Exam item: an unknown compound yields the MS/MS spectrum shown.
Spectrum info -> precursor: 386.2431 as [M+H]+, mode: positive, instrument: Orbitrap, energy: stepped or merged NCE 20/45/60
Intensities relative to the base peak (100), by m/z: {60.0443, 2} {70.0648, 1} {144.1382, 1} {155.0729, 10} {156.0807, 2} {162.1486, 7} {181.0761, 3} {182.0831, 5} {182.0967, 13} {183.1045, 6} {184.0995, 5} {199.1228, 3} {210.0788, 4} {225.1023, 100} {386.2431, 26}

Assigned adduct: [M+H]+. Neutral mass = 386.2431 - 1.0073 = 385.2358 Da.
We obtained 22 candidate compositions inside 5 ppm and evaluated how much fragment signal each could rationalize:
C18H35F3NO2P +0.2 ppm, 71%
C12H29F2N9O3 -0.8 ppm, 79%
C22H31N3O3 -1.9 ppm, 97%
C15H28FN9O2 +2.1 ppm, 26%
C13H33FN7O3P -2.2 ppm, 78%
Most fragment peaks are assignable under C22H31N3O3, so it is kept (-1.9 ppm, RDBE 9).
Taking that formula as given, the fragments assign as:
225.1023 C14H13N2O+, loss of C8H19NO2
210.0788 C13H10N2O+, loss of C9H22NO2
199.1228 C13H15N2+, loss of C9H17NO3
184.0995 C12H12N2+, loss of C10H20NO3
183.1045 C13H13N+, loss of C9H19N2O3
182.0967 C13H12N+, loss of C9H20N2O3
182.0831 C12H10N2+, loss of C10H22NO3
162.1486 C8H20NO2+, loss of C14H12N2O
155.0729 C11H9N+, loss of C11H23N2O3
Structural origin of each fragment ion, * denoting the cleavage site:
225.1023 *C(=O)NC(C)c1ccc(-c2ccncc2)cc1
210.0788 *C(=O)NC(*)c1ccc(-c2ccncc2)cc1
199.1228 *NC(C)c1ccc(-c2ccncc2)cc1
184.0995 *NC(*)c1ccc(-c2ccncc2)cc1
What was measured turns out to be CC(NC(=O)NC(CO)CC(O)C(C)(C)C)c1ccc(-c2ccncc2)cc1, i.e. C22H31N3O3.
